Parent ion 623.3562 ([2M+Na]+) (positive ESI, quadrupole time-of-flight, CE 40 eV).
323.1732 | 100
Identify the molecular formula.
C18H24N2O2
PRECURSOR_FORMULA:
C36H48N4NaO4+
